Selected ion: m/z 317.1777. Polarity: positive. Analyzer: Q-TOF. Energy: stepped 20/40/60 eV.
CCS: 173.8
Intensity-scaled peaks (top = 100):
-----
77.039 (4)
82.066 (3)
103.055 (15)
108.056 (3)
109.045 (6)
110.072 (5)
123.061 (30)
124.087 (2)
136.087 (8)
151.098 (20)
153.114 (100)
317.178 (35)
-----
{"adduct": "[M+H]+", "neutral_mass": "316.1699", "precursor_ion": "C17H22FN4O+", "fragments": "153.114 C7H13N4+, 151.098 C7H11N4+, 136.087 C7H10N3+, 123.061 C8H8F+, 103.055 C8H7+", "formula": "C17H21FN4O", "smiles": "Fc1ccccc1C(C)CC(=O)N1CCC(c2nnc[nH]2)CC1"}
